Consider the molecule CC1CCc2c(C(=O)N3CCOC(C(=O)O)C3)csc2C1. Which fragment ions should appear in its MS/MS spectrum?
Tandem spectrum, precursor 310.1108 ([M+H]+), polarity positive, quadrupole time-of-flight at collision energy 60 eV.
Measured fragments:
91.055(45.3)
97.012(27.0) C5H5S+
105.071(20.8)
111.027(30.5) C6H7S+
115.056(41.0)
117.071(67.7)
123.027(32.0) C7H7S+
136.035(26.1) C8H8S+
137.007(18.6) C7H5OS+
149.043(18.9) C9H9S+
151.058(47.8) C9H11S+
179.053(100.0) C10H11OS+
Ion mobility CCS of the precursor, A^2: 169.2
